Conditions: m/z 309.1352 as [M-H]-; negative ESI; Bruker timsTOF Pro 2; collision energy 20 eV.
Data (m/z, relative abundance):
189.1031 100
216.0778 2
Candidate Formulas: C17H18N4O2 (-1.6 ppm), C10H18N10S (-3.8 ppm), C16H23ClN2O2 (-7.5 ppm), C13H26O6S (-8.2 ppm), C9H23ClN8S (-9.7 ppm); 31 CHNOPSFCl formulas within 10 ppm
Formula: C17H18N4O2
Precursor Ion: C17H17N4O2-
Fragments: 189.1031 C11H13N2O-
Groups: amide; urea; benzene ring; pyridine; pyrrolidine
Smiles: O=C(Nc1ccccc1)C1CCCN1C(=O)Nc1ccncc1
